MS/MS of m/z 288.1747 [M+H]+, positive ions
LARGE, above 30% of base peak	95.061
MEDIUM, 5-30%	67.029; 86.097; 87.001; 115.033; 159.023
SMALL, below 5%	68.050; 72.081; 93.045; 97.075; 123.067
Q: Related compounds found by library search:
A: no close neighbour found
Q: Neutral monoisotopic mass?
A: 287.1667
Q: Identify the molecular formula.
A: C13H25N3O2S
Q: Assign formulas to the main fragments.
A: 95.061 C5H7N2+, 87.001 C2H3N2S+, 86.097 C5H12N+
Q: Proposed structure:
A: CCn1cnc(S(=O)(=O)N(CC(C)C)CC(C)C)c1
Q: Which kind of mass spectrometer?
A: Bruker timsTOF Pro 2
Q: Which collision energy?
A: 60 eV
Q: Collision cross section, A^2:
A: 170.6
